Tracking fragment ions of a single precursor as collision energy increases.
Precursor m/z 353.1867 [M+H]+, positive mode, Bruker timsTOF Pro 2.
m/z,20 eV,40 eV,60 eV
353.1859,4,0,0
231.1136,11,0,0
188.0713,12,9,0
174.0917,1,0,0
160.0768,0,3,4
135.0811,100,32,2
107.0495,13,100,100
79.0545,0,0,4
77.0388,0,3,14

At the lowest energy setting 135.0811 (C9H11O+) is the base peak; at the highest, 107.0495 (C7H7O+) is.
1. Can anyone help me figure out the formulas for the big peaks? 231.1136 C13H15N2O2+, 188.0713 C11H10NO2+, 135.0811 C9H11O+, 107.0495 C7H7O+, 77.0388 C6H5+
2. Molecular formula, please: C21H24N2O3
3. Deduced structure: O(CC)c1ccc(CN(C)C(=O)c2cccc(N3CCCC3=O)c2)cc1
